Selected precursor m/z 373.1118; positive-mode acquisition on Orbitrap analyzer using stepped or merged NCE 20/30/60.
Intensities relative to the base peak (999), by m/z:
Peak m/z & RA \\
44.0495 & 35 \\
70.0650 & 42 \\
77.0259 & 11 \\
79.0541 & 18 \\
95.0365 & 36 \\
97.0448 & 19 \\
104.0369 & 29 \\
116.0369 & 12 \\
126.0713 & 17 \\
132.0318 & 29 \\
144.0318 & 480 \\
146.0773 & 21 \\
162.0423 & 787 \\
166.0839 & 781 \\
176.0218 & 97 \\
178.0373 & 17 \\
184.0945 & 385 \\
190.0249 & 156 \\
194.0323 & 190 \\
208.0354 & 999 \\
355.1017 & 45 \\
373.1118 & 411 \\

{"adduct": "[M+H]+", "neutral_mass": "372.1045", "precursor_ion": "C15H16F3N4O4+", "fragments": "355.1017 C15H14F3N4O3+, 190.0249 C8H4N3O3+, 184.0945 C7H13F3NO+, 166.0839 C7H11F3N+, 144.0318 C8H4N2O+", "neutral_losses": "H2O (water) to 355.1017", "formula": "C15H15F3N4O4", "rdbe": "9", "groups": "amide, alcohol, nitro, benzene ring, piperidine, pyrazole, trifluoromethyl", "smiles": "O=C(c1n[nH]c2ccc([N+](=O)[O-])cc12)N1CCC(C(F)(F)F)C(CO)C1"}
